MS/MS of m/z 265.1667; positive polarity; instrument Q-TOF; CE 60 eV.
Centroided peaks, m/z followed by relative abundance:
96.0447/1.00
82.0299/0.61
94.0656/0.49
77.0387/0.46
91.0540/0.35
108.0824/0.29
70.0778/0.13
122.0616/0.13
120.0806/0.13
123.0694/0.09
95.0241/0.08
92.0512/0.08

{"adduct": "[M+H]+", "precursor_ion": "C13H21N4O2+", "fragments": "108.0824 C7H10N+, 94.0656 C6H8N+, 82.0299 C4H4NO+", "formula": "C13H20N4O2", "groups": "alcohol", "smiles": "CC(C)(C)c1nc(Cn2cc(CCCO)nn2)co1", "name": "3-{1-[(2-tert-butyl-1,3-oxazol-4-yl)methyl]-1H-1,2,3-triazol-4-yl}propan-1-ol"}
